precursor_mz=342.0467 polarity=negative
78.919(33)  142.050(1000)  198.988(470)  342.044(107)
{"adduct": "[M-H]-", "formula": "C13H18BrN3O3", "fragments": "198.988 C7H8BrN2-; 142.050 C6H8NO3-; 78.919 Br-", "diagnostic_ions": "78.919 = bromide", "rdbe": "6", "groups": "alcohol; urea; pyridine; aryl bromide", "smiles": "N(C(=O)NC1(CO)CCOC1)c1cnc(C)c(Br)c1C", "instrument": "Bruker timsTOF Pro 2", "collision_energy": "20 eV", "ccs": "172.3"}
